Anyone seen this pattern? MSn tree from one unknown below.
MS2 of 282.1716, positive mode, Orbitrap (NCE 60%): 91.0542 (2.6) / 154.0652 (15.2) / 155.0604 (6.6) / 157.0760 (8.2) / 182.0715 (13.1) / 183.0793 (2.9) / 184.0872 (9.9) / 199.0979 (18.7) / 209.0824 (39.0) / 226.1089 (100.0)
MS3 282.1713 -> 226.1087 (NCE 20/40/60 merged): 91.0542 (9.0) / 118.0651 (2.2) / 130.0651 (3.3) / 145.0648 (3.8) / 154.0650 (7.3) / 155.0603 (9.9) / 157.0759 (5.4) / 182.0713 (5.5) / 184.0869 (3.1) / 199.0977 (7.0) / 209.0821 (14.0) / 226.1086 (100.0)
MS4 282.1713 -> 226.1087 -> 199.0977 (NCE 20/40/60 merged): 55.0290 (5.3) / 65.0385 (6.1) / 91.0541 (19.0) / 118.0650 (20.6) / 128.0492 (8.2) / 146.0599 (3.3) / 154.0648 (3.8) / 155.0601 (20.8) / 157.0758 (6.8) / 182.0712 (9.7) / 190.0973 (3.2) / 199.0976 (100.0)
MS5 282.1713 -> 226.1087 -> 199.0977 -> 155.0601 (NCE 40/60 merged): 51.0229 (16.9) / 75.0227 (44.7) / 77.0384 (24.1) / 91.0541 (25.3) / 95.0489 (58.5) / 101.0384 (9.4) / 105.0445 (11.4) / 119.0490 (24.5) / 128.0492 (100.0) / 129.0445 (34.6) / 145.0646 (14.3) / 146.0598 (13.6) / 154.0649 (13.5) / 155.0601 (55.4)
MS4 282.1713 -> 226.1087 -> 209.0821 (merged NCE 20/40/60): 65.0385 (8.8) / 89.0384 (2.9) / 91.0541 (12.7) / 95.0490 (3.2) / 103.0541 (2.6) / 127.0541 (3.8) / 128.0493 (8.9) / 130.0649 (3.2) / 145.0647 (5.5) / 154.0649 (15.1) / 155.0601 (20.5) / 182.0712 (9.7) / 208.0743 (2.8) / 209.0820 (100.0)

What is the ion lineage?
C16H20N5+ -(C4H8)-> C12H12N5+ -(CHN)-> C11H11N4+ -(CH4N2)-> C10H7N2+
C16H20N5+ -(C4H8)-> C12H12N5+ -(H3N)-> C12H9N4+
{"adduct": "[M+H]+", "formula": "C16H19N5", "class": "Azoles / Pyrazoles", "smiles": "Cc1ccc(-c2nn(C(C)(C)C)c3ncnc(N)c23)cc1"}
